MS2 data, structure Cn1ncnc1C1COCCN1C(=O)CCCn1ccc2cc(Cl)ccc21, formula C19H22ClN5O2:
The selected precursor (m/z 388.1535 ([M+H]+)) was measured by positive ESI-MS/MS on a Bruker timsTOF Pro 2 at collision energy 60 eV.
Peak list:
mz,intensity,formula
84.056,99,C3H6N3+
86.061,45,C4H8NO+
154.087,34,C8H12NO2+
157.089,48,C11H11N+
164.027,100,C9H7ClN+
167.073,78,C12H9N+
202.042,77,C12H9ClN+
CCS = 178.2
